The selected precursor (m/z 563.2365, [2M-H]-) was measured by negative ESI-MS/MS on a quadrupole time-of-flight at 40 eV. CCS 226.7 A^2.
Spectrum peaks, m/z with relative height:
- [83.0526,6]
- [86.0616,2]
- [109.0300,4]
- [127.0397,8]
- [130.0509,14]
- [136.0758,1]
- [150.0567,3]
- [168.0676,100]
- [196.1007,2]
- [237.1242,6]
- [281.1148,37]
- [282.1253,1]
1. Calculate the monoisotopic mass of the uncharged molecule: 282.1216
2. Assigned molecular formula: C13H18N2O5
3. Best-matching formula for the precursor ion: C26H35N4O10-
4. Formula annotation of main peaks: 281.1148 C13H17N2O5-; 237.1242 C12H17N2O3-; 168.0676 C8H10NO3-; 150.0567 C8H8NO2-; 130.0509 C5H8NO3-; 127.0397 C6H7O3-; 109.0300 C6H5O2-
5. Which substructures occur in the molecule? carboxylic acid; amide; morpholine
6. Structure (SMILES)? Cc1noc(C)c1C(C)C(=O)N1CCOCC1C(=O)O
